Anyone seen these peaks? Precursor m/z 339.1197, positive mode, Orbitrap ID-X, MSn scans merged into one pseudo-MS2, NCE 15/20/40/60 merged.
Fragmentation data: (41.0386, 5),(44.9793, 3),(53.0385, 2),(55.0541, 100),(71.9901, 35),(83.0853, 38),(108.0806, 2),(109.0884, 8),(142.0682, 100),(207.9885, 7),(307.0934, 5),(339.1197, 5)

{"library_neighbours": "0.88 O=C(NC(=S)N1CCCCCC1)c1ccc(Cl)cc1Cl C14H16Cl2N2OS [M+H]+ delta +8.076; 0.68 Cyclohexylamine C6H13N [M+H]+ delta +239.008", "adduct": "[M+H]+", "neutral_mass": "338.1123", "candidate_formulas": "C16H22N2O2S2 (+0.5 ppm), C9H19F4N4O3P (-2.0 ppm), C12H23Cl2F3N2O (-4.5 ppm), C12H22ClF3O5 (+4.8 ppm); 40 CHNOPSFCl formulas within 5 ppm", "formula": "C16H22N2O2S2", "smiles": "COC(=O)c1c(NC(=S)N2CCCC(C)C2)sc2c1CCC2"}
